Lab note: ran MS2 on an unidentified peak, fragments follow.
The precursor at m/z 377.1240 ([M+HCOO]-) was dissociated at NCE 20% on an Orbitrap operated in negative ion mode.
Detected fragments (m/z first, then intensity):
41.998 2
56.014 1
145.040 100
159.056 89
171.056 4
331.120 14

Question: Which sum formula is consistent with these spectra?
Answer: C19H16N4O2
Question: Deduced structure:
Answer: c1cc(C#N)cc(C(=O)NC(C)Cc2nc(-c3ccccc3)no2)c1
